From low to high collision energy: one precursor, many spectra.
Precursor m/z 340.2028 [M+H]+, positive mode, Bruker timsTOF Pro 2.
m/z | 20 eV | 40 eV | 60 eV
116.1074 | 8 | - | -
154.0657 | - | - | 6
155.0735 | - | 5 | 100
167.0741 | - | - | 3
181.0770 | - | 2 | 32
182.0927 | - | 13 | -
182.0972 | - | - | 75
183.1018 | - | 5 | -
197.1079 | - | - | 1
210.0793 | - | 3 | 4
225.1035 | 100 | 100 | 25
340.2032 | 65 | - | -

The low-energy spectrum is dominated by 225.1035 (C14H13N2O+), the high-energy spectrum by 155.0735 (C11H9N+).
FRAGMENTS: 225.1035 C14H13N2O+; 182.0972 C13H12N+; 181.0770 C12H9N2+; 155.0735 C11H9N+
FORMULA: C20H25N3O2
SMILES: CC(NC(=O)N(C)CC1(CO)CC1)c1ccc(-c2ccncc2)cc1
NAME: 3-{[1-(hydroxymethyl)cyclopropyl]methyl}-3-methyl-1-{1-[4-(pyridin-4-yl)phenyl]ethyl}urea
